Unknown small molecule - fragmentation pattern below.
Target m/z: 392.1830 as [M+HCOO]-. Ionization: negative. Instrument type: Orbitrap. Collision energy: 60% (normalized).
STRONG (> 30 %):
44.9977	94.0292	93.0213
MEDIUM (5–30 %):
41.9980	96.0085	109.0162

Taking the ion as [M+HCOO]-, the neutral mass is 392.1830 - 44.9982 = 347.1848 Da.
Accurate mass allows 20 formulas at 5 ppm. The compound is C18H25N3O4 (+0.8 ppm, 8 rings plus double bonds).
Product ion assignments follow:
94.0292 C5H4NO-, loss of C14H22N2O5
93.0213 C5H3NO-, loss of C14H23N2O5
44.9977 CHO2-, loss of C18H25N3O4
41.9980 CNO-, loss of C18H26N2O5; cyanate
Substructures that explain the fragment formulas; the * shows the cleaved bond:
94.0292 *Oc1cc(*)ccn1
93.0213 *Oc1cc(*)ccn1
All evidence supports C18H25N3O4 with the connectivity CCOC(=O)N1CCC(NC(=O)c2ccnc(OCC3CC3)c2)CC1.
